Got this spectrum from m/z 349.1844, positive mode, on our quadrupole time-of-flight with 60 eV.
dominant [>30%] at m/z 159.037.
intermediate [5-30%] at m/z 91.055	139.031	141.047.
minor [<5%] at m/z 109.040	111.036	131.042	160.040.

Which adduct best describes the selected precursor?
[M+H]+
Give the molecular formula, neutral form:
C18H22F2N4O
Inferred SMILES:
CC1CN(Cc2ccccc2)CCN1C(=O)c1cnn(C)c1C(F)F
